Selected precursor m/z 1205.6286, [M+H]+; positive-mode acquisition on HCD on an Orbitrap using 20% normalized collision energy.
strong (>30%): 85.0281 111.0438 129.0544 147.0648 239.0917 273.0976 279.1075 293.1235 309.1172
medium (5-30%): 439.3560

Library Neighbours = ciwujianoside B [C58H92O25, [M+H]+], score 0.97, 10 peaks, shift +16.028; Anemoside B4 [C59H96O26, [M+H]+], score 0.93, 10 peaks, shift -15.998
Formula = C59H96O25
Class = Lipids and lipid-like molecules / Prenol lipids
Np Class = Terpenoids > Triterpenoids
Groups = ester, alcohol, glycoside, steroid-type tetracycle
Smiles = C=C(C)C1CCC2(C(=O)OC3OC(COC4OC(CO)C(OC5OC(C)C(O)C(O)C5O)C(O)C4O)C(O)C(O)C3O)CCC3(C)C(CCC4C5(C)CCC(OC6OCC(O)C(O)C6OC6OC(C)C(O)C(O)C6O)C(C)(C)C5CCC43C)C12
Name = Cussosaponin C
